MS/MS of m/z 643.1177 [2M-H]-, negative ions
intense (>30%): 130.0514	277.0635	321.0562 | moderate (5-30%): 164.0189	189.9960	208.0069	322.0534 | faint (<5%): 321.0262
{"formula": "C14H14N2O5S", "fragments": "130.0514 C5H8NO3-", "rdbe": "9", "smiles": "O=C(O)C1COCCN1C(=O)Cc1coc(-c2cccs2)n1", "instrument": "Bruker timsTOF Pro 2", "collision_energy": "40 eV", "ccs": "240.0"}
